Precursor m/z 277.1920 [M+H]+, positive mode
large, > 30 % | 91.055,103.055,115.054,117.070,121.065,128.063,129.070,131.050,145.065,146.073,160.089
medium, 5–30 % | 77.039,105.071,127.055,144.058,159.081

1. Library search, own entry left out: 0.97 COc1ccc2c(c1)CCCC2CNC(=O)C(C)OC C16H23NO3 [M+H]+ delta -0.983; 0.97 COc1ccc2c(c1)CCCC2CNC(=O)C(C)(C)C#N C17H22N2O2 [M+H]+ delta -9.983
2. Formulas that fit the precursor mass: C16H24N2O2 (+3.4 ppm), C13H28N2O2S (-8.8 ppm), C11H22F2N6 (-9.7 ppm); 9 CHNOPSFCl formulas within 10 ppm
3. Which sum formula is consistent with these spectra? C16H24N2O2
4. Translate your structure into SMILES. COc1ccc2c(c1)CCCC2CNC(=O)CN(C)C
5. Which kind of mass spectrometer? Bruker timsTOF Pro 2
6. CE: 60 eV
7. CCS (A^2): 165.5
